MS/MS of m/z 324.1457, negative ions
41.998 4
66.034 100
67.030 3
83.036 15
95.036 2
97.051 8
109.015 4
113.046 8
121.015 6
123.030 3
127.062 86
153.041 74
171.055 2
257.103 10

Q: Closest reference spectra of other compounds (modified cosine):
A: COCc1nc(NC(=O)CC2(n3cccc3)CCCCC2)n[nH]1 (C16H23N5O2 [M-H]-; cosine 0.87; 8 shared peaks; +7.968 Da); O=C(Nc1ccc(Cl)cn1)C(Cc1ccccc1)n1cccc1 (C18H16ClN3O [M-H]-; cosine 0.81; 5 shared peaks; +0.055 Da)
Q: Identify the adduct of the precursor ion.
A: [M-H]-
Q: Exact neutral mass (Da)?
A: 325.1539
Q: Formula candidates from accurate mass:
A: C12H20ClN9 (-0.1 ppm), C12H19F4N5O (+1.2 ppm), C13H24FNO7 (-2.2 ppm), C17H19N5O2 (-2.8 ppm); 16 CHNOPSFCl formulas within 5 ppm
Q: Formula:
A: C17H19N5O2
Q: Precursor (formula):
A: C17H18N5O2-
Q: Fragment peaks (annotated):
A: 257.103 C13H13N4O2-, 153.041 C5H5N4O2-, 127.062 C4H7N4O-, 83.036 C2H3N4-, 66.034 C4H4N-
Q: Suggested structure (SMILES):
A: COCc1nc(NC(=O)CC(c2ccccc2)n2cccc2)n[nH]1
Q: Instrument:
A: Orbitrap ID-X
Q: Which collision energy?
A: NCE 60%
